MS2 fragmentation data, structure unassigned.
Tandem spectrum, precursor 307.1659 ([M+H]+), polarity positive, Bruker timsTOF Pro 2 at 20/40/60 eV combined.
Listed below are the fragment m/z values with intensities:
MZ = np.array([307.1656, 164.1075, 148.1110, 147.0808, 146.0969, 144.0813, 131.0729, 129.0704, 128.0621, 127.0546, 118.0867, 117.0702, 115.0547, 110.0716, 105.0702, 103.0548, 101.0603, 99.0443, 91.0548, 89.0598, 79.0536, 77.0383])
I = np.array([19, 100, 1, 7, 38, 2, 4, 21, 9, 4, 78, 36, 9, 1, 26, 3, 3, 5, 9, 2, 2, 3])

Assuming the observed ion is [M+H]+, M is 307.1659 - 1.0073 = 306.1586 Da.
The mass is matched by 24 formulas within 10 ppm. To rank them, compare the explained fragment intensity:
C16H22N2O4 +2.2 ppm, 97%
C9H19FN8O3 +7.2 ppm, 86%
C14H19FN6O -5.9 ppm, 75%
C11H20F2N6O2 -9.7 ppm, 67%
C10H23N6O3P +5.5 ppm, 62%
We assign C16H22N2O4, which fits the MS/MS peaks best (+2.2 ppm; RDBE = 7).
Consistent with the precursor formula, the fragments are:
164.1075 C10H14NO+, loss of C6H9NO3
146.0969 C10H12N+, loss of C6H11NO4
129.0704 C10H9+, loss of C6H14N2O4
128.0621 C10H8+, loss of C6H15N2O4
118.0867 C5H12NO2+, loss of C11H11NO2
117.0702 C9H9+, loss of C7H14N2O4
105.0702 C8H9+, loss of C8H14N2O4
Substructures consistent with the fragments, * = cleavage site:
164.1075 *NCC1Cc2ccccc2CO1
118.0867 *NCC1COCCO1
105.0702 *Cc1ccccc1C*
Verdict: O=C(NCC1COCCO1)NCC1Cc2ccccc2CO1 (formula C16H22N2O4).
